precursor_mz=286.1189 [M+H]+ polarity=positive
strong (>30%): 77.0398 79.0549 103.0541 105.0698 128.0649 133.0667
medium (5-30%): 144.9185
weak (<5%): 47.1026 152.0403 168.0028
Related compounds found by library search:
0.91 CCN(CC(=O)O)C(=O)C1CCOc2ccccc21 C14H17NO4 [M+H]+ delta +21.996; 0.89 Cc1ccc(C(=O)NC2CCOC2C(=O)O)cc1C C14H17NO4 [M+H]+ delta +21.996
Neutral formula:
C15H15N3O3
Characteristic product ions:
77.0398 = phenyl
Substructures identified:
amide; benzene ring
Report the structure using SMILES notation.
NC(=O)c1cc(C(=O)NC2CCOc3ccccc32)c[nH]1
Instrument:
Bruker timsTOF Pro 2
Energy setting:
60 eV
CCS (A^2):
247.2
